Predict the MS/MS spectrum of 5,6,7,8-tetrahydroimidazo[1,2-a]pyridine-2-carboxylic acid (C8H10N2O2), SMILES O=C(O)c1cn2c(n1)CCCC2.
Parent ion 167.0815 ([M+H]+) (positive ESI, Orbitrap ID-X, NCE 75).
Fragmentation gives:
s, 30-100%: [52.0181,79.0290 [C4H3N2+],125.0345 [C5H5N2O2+],167.0817 [C8H11N2O2+]]
m, 5-30%: [53.0385 [C4H5+],55.0541 [C4H7+],67.0541,80.0368 [C4H4N2+],94.0651,106.0525 [C6H6N2+],121.0760 [C7H9N2+]]
